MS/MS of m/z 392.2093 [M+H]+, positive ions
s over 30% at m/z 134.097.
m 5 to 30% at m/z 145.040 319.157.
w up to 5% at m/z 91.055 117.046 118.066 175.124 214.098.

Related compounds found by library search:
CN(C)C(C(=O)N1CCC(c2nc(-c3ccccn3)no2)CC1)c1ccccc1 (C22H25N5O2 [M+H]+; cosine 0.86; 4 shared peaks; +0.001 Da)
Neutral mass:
391.2008
Possible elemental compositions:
C19H26FN5O3 (+0.1 ppm), C16H30ClF4N3O (+1.7 ppm), C22H25N5O2 (+3.1 ppm), C13H28F3N5O5 (-5.7 ppm), C14H32F3N5S2 (-7.9 ppm); 65 CHNOPSFCl formulas within 10 ppm
From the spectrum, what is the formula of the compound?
C22H25N5O2
Hydrogen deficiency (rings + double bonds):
13
Functional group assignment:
amide; tertiary amine; benzene ring; piperazine; imidazole
Molecule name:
1-[4-(1H-1,3-benzodiazole-5-carbonyl)piperazin-1-yl]-2-(dimethylamino)-2-phenylethan-1-one
Assigned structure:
C1CN(C(=O)c2ccc3[nH]cnc3c2)CCN1C(=O)C(c1ccccc1)N(C)C
Which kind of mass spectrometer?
Bruker timsTOF Pro 2
CE:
40 eV
Collision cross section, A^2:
196.1
